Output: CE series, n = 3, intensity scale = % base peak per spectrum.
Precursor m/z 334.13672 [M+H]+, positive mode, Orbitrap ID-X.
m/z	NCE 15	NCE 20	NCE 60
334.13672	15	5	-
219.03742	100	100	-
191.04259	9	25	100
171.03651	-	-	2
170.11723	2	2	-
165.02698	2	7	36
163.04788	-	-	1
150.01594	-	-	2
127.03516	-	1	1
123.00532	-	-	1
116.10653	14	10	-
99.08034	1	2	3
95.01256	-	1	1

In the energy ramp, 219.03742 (C8H6F3N2O2+) starts as the base peak and 191.04259 (C7H6F3N2O+) ends as it.
1. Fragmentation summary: 219.03742 C8H6F3N2O2+, 191.04259 C7H6F3N2O+, 165.02698 C5H4F3N2O+, 116.10653 C6H14NO+
2. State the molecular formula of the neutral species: C14H18F3N3O3
3. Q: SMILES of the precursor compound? CC(C(=O)NCC1CCOCC1)n1nc(C(F)(F)F)ccc1=O
